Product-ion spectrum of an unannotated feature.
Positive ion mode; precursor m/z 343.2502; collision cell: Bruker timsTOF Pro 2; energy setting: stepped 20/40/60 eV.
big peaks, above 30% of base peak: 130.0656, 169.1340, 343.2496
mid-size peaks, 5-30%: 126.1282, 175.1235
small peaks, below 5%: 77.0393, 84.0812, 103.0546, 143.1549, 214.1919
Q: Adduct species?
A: [M+H]+
Q: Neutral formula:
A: C20H30N4O
Q: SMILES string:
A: CCCN1CCC(NC(=O)N(CC)Cc2ccc3[nH]ccc3c2)CC1
